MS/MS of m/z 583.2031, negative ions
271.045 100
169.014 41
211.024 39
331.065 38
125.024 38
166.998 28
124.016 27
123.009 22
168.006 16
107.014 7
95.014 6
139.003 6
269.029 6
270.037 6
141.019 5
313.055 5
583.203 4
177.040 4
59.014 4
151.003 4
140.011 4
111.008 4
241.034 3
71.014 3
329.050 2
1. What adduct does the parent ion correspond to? [M-H]-
2. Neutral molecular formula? C27H36O14
3. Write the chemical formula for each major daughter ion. 271.045 C11H11O8-, 211.024 C9H7O6-, 169.014 C7H5O5-
4. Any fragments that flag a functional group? 169.014 = gallate
5. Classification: Benzoic acids and derivatives
6. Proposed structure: Oc1c(O)cc(C(=O)OCC2OC(OC3(O)C(=CC(C)(C)O)C(=O)C(C)(C)C(=O)C3(C)C)C(O)C(O)C2O)cc1O
7. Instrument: Orbitrap ID-X
8. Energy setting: merged NCE 20/30/60
